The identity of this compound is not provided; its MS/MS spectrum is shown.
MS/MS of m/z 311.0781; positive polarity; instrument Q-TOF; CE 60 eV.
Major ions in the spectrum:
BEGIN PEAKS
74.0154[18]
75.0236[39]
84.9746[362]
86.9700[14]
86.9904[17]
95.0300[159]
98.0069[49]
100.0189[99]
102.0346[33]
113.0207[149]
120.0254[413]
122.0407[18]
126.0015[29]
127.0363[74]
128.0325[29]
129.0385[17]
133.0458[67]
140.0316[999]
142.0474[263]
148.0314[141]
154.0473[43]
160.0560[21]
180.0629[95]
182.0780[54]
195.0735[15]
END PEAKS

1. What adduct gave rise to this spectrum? [M+H]+
2. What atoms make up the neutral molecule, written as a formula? C13H12F2N4OS
3. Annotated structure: O=C(NC1CCN(c2c(F)cccc2F)C1)c1csnn1
